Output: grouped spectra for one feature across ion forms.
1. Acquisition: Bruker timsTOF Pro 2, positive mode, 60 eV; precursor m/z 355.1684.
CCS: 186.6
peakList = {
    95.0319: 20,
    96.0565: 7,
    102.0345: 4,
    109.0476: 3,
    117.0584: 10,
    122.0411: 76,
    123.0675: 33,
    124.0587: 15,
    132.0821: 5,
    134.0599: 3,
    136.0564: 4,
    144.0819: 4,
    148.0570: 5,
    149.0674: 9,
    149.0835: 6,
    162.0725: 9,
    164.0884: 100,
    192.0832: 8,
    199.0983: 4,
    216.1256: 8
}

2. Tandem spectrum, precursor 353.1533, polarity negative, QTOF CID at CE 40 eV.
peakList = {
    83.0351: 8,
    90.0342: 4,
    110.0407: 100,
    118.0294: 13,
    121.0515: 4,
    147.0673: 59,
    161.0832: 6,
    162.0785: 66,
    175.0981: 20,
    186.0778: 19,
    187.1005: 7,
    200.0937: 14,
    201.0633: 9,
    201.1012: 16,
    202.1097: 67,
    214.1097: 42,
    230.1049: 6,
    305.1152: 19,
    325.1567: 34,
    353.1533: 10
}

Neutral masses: 354.1611 from 355.1684 as [M+H]+; 354.1606 from 353.1533 as [M-H]-.
{"formula": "C18H19FN6O", "fragments": "from the [M+H]+ precursor, 192.0832 C11H11FNO+; 164.0884 C10H11FN+; 162.0725 C10H9FN+; 122.0411 C7H5FN+; 95.0319 C6H4F+", "smiles": "CCc1cc(NC2CCCN(c3ccccc3F)C2=O)n2ncnc2n1", "name": "3-({5-ethyl-[1,2,4]triazolo[1,5-a]pyrimidin-7-yl}amino)-1-(2-fluorophenyl)piperidin-2-one"}
